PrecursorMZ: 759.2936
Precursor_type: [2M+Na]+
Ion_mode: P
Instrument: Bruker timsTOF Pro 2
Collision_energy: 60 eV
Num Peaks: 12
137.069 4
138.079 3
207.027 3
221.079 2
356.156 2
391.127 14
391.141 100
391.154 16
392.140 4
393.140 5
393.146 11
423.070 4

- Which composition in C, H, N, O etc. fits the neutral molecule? C16H24N4O4S
- Can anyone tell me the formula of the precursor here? C32H48N8NaO8S2+
- Major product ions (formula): 391.141 C16H24N4NaO4S+; 137.069 C5H10N2NaO+
- Output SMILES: CC(NC(=O)NCC1CCC(=O)N1)c1ccc(S(=O)(=O)N(C)C)cc1
